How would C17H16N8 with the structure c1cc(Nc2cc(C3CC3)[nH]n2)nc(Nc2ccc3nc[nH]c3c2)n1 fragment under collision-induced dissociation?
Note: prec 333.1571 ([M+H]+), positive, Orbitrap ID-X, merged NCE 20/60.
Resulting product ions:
(333.157,100) C17H17N8+, (265.120,3), (227.104,5) C11H11N6+, (210.078,10) C11H8N5+, (185.082,3) C10H9N4+, (183.067,2) C10H7N4+, (175.098,38), (159.067,9), (158.071,10), (149.082,4), (148.087,14), (134.071,7) C7H8N3+, (132.056,5) C7H6N3+, (124.087,5) C6H10N3+, (95.049,3), (79.054,6)
